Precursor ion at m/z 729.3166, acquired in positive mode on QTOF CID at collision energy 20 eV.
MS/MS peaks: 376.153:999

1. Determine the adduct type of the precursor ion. [2M+Na]+
2. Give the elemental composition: C21H23NO4
3. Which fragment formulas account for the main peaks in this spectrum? 376.153 C21H23NNaO4+
